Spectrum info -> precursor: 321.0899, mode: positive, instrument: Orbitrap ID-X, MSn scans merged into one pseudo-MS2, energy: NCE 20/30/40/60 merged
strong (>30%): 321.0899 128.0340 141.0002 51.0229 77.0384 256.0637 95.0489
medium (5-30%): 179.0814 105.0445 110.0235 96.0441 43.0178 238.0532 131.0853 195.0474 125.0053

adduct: [M+H]+
neutral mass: 320.0831
formula: C15H16N2O4S
groups: amide, sulfone, benzene ring, pyrrolidine
smiles: n1oc(C)cc1C(=O)N1CCC(S(=O)(=O)c2ccccc2)C1
